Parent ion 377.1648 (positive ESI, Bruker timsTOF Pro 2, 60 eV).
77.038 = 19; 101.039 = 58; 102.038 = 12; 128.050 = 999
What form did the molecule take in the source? [M+H]+. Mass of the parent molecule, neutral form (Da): 376.1569. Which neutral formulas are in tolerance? C17H32Cl2F2S (+1.4 ppm), C18H24N4O3S (+1.6 ppm), C16H29N2O4PS (-2.8 ppm), C11H25FN4O9 (-8.1 ppm), C15H25ClF4N2O2 (+9.2 ppm); 98 CHNOPSFCl formulas within 10 ppm. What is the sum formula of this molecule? C18H24N4O3S. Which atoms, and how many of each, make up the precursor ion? C18H25N4O3S+. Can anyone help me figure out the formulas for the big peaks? 128.050 C9H6N+. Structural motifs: amide; sulfonamide; benzene ring; pyridine; piperazine. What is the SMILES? CCN(CC)S(=O)(=O)N1CCN(C(=O)c2ccc3ccccc3n2)CC1.
